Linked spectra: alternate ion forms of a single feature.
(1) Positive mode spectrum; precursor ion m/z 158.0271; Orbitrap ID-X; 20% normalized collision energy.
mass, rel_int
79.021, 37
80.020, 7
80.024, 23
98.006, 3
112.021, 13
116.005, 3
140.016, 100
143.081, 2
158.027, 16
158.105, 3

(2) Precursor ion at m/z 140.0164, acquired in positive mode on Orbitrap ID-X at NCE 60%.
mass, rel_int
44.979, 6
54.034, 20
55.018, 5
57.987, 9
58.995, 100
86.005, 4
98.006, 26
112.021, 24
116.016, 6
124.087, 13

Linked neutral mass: 157.0198 from 158.0271 as [M+H]+, 157.0197 from 140.0164 as [M+H-H2O]+
Q: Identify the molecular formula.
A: C6H7NO2S
Q: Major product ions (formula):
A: from the [M+H-H2O]+ precursor, 112.021 C5H6NS+; 98.006 C4H4NS+; 86.005 C3H4NS+; 55.018 C3H3O+
Q: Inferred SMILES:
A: O=C(O)CCc1nccs1
Q: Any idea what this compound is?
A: 3-(2-Thiazolyl)propionic acid
